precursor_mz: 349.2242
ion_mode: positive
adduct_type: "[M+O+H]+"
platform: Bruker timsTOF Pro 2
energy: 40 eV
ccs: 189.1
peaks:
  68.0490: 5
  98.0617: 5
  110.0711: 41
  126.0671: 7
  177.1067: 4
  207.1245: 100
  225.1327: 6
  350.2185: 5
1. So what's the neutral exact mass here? 332.2212
2. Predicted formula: C18H28N4O2
3. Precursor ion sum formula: C18H29N4O3+
4. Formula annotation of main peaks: 207.1245 C10H15N4O+, 110.0711 C5H8N3+, 98.0617 C5H8NO+, 68.0490 C4H6N+
5. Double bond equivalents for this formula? 7
6. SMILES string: COC1CC(c2nnc3n2CCC3)N(C(=O)C2CCCCCC2)C1
